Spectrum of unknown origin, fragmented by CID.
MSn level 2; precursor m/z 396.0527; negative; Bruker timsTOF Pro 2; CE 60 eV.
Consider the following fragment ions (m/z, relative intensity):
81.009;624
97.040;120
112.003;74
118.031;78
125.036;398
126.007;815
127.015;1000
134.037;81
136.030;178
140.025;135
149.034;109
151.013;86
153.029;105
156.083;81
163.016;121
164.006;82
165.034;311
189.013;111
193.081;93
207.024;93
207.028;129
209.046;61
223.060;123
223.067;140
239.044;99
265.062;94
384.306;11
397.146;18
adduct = [M-H]-
formula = C17H17Cl2N3O4
groups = amide, methoxy, benzene ring, piperidine, pyrimidine, aryl chloride
smiles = c1(OC)c(C(=O)N2CCC(c3c(Cl)cccc3Cl)CC2)[nH]c(=O)[nH]c1=O
